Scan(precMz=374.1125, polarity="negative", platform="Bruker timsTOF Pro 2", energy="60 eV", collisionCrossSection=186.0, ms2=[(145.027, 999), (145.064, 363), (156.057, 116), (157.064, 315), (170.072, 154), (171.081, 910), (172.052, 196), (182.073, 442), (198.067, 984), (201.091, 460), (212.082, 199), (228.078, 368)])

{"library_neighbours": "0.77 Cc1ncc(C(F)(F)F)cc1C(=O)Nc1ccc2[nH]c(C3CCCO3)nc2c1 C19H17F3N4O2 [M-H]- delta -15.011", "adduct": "[M-H]-", "formula": "C19H16F3N3O2", "fragments": "228.078 C12H10N3O2-; 212.082 C12H10N3O-; 198.067 C11H8N3O-; 182.073 C11H8N3-; 145.027 C7H4F3-", "smiles": "O=C(Nc1ccc2[nH]c(C3CCCO3)nc2c1)c1ccccc1C(F)(F)F"}
